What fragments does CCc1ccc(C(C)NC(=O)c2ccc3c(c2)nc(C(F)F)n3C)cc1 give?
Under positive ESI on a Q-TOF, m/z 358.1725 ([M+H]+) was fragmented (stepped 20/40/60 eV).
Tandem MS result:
105.070 518
133.102 999
163.067 88
183.073 198
206.073 98
209.053 82
226.079 599
358.174 293
